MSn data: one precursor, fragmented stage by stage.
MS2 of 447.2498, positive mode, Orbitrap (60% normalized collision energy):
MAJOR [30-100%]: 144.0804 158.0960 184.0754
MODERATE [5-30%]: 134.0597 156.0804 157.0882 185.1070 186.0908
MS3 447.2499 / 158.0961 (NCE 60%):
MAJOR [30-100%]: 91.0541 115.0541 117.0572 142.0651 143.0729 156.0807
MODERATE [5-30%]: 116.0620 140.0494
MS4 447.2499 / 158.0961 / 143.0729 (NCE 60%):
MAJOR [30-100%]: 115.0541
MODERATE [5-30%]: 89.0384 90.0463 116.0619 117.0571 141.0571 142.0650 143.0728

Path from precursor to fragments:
C25H31N6O2+, minus C14H19N5O2 gives C11H12N+, minus CH3 gives C10H9N+
Question: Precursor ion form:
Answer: [M+H]+
Question: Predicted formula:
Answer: C25H30N6O2
Question: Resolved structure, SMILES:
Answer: Cc1cc(C(=O)NC(C)C)ccc1NC(=O)c1nnn(-c2cccc3c2CCN(C)C3)c1C
